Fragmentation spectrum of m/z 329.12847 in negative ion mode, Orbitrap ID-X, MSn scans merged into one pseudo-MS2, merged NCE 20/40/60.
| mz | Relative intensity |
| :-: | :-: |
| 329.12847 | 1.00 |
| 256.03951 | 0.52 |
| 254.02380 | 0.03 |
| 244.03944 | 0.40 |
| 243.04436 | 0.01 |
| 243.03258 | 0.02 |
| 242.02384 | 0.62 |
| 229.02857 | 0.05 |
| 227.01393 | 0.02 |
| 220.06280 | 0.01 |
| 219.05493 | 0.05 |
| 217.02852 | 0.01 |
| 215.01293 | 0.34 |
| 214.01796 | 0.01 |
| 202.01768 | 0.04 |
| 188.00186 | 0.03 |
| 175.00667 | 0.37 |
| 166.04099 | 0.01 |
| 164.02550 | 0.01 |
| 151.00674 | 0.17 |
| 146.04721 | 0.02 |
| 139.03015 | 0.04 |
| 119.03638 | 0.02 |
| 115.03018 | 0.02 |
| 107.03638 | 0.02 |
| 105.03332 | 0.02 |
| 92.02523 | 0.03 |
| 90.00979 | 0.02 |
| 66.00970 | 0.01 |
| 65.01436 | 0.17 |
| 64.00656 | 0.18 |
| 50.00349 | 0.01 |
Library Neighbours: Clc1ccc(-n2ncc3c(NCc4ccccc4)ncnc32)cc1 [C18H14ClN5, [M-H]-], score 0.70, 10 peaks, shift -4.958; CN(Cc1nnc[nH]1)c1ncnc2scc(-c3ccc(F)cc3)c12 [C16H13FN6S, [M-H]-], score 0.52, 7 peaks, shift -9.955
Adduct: [M-H]-
Formula: C16H19ClN6
Fragments: 256.03951 C12H7ClN5-, 244.03944 C11H7ClN5-, 242.02384 C11H5ClN5-
Groups: tertiary amine, benzene ring, pyrazole, pyrimidine, aryl chloride
Smiles: CN(C)CCCNc1ncnc2c1cnn2-c1ccc(Cl)cc1
